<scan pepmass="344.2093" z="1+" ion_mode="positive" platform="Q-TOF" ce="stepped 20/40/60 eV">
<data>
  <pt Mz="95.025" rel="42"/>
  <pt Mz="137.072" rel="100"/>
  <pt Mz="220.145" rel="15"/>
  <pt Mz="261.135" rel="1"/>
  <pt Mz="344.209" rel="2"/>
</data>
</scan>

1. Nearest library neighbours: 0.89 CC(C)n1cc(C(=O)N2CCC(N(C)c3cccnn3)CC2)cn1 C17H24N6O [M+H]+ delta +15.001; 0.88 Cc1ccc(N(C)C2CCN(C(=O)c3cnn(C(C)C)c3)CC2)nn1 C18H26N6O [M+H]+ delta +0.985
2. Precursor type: [M+H]+
3. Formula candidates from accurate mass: C10H27ClFN9O (+2.7 ppm), C18H25N5O2 (+3.5 ppm), C13H23F2N9 (-7.1 ppm); 27 CHNOPSFCl formulas within 10 ppm
4. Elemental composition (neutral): C18H25N5O2
5. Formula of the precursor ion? C18H26N5O2+
6. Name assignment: 2-(5-cyclobutyl-1,3,4-oxadiazol-2-yl)-1-(1-propyl-1H-pyrazole-4-carbonyl)piperidine
7. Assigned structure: CCCn1cc(C(=O)N2CCCCC2c2nnc(C3CCC3)o2)cn1
